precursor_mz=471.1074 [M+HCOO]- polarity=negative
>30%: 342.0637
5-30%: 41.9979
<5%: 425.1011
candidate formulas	C21H19ClN4O4 (-0.7 ppm), C20H11FN10O (-2.2 ppm), C12H18ClF3N10S (+3.5 ppm); 135 CHNOPSFCl formulas within 5 ppm
formula	C21H19ClN4O4
fragments	425.1011 C21H18ClN4O4-, 342.0637 C17H13ClN3O3-, 41.9979 CNO-
neutral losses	CH2O2 (formic acid from the adduct) to 425.1011
class	Organoheterocyclic compounds > Quinolines and derivatives > Quinoline carboxamides
name	Lenvatinib
smiles	O(c1ccc(NC(=O)NC2CC2)c(Cl)c1)c1ccnc2cc(OC)c(C(N)=O)cc12
instrument	Orbitrap ID-X
collision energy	NCE 20%
